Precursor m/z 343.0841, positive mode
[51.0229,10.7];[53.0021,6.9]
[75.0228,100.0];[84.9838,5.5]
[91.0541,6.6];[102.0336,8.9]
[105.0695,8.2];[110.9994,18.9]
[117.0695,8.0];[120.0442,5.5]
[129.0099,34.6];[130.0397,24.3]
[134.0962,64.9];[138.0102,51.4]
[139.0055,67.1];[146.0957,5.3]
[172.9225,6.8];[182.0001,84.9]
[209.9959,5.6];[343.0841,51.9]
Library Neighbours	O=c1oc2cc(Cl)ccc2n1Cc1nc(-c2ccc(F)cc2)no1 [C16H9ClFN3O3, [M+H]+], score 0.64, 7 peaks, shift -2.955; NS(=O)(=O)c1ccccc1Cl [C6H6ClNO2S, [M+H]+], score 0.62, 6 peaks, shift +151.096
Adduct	[M+H]+
Formula	C18H15ClN2O3
Fragments	182.0001 C8H5ClNO2+, 134.0962 C9H12N+, 75.0228 C6H3+
Diagnostic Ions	91.0541 = benzyl/tropylium
Smiles	O=C(Cn1c(=O)oc2ccc(Cl)cc21)N1CCc2ccccc2C1
Instrument	Orbitrap ID-X, MSn scans merged into one pseudo-MS2
Collision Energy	stepped or merged NCE 20/30/40/60
